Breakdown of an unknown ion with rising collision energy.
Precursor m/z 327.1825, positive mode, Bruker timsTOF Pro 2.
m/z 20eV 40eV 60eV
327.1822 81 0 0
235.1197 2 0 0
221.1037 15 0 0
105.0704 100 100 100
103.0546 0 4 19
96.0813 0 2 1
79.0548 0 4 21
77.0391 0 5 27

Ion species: [M+H]+
What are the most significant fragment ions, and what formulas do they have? 221.1037 C10H13N4O2+; 105.0704 C8H9+; 103.0546 C8H7+; 79.0548 C6H7+; 77.0391 C6H5+
What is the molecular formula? C18H22N4O2
Connectivity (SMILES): Cc1ccccc1CNC(=O)Cc1noc(C23CCC2CNC3)n1
